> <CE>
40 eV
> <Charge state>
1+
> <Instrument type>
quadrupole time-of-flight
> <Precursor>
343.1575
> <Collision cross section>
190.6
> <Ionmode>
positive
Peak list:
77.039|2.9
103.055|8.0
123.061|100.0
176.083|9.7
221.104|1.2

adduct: [M+H]+
formula: C18H19FN4O2
smiles: c1(CNC(=O)c2cc(N3CCNC(=O)C3)ccn2)ccc(C)c(F)c1
name: N-[(3-fluoro-4-methylphenyl)methyl]-4-(3-oxopiperazin-1-yl)pyridine-2-carboxamide
